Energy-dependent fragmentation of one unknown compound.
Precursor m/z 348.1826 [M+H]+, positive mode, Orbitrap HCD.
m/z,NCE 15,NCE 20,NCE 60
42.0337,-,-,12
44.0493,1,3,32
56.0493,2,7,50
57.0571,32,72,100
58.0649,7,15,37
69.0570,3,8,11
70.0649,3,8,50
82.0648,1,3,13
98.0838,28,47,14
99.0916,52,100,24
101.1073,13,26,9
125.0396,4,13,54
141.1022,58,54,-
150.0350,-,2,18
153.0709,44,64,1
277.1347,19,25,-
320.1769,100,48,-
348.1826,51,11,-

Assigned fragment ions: 141.1022 C7H13N2O+; 125.0396 C7H6FO+; 101.1073 C5H13N2+; 99.0916 C5H11N2+; 98.0838 C5H10N2+; 82.0648 C5H8N+; 70.0649 C4H8N+; 69.0570 C4H7N+. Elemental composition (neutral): C17H22FN5O2. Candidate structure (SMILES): CCOc1ccc(-c2cn(CC(=O)N3CCN(C)CC3)nn2)cc1F.
